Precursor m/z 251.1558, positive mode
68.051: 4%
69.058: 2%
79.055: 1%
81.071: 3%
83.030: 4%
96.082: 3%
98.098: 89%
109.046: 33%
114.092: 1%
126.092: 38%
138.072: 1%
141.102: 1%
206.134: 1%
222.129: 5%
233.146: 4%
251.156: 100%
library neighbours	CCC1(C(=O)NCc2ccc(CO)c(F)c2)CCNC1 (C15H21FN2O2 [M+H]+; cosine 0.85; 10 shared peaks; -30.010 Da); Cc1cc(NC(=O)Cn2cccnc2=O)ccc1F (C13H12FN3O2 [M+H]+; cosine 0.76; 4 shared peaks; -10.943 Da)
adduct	[M+H]+
neutral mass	250.1481
formula	C14H19FN2O
fragments	233.146 C14H18FN2+; 222.129 C13H17FNO+; 126.092 C7H12NO+; 109.046 C7H6F+; 98.098 C6H12N+; 68.051 C4H6N+
smiles	CCC1(C(=O)NCc2ccc(F)cc2)CCNC1
instrument	Bruker timsTOF Pro 2
collision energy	20/40/60 eV combined
ccs	162.9
